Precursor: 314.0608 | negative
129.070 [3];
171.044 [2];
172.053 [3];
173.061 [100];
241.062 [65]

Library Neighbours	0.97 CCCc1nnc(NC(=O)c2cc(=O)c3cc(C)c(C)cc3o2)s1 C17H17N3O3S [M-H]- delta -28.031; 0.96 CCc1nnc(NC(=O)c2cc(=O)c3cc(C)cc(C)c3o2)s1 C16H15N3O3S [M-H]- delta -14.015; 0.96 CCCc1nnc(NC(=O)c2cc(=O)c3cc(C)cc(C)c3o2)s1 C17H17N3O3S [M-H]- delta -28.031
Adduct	[M-H]-
Neutral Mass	315.0678
Candidate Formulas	C15H13N3O3S (+1.0 ppm), C10H20Cl2N3O2P (+3.4 ppm), C11H13N3O8 (-6.9 ppm); 62 CHNOPSFCl formulas within 10 ppm
Formula	C15H13N3O3S
Fragments	173.061 C11H9O2-
Smiles	Cc1cc(C)c2c(=O)cc(C(=O)Nc3nnc(C)s3)oc2c1
Instrument	Bruker timsTOF Pro 2
Collision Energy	40 eV
Ccs	178.8
